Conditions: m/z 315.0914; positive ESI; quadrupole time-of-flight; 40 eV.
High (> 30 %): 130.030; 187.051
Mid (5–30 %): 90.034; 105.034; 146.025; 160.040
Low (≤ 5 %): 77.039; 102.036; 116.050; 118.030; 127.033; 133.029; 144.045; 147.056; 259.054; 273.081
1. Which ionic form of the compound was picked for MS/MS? [M+H]+
2. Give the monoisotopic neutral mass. 314.0837
3. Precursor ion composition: C15H15N4O2S+
4. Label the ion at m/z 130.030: C8H4NO+
5. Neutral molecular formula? C15H14N4O2S
6. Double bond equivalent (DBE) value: 11
7. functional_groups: amide, benzene ring, thiazole
8. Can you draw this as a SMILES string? Cc1nnc(-c2ccccc2C(=O)Nc2nc(C)c(C)s2)o1
